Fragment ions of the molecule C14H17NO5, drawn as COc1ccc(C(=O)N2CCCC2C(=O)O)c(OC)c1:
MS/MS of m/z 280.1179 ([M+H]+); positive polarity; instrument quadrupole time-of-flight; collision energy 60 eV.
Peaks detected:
peaks = [(77.039,0.369),(79.019,0.273),(92.027,0.385),(94.042,0.140),(107.013,0.801),(122.037,1.000),(150.032,0.249),(165.055,0.374)]
CCS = 159.0
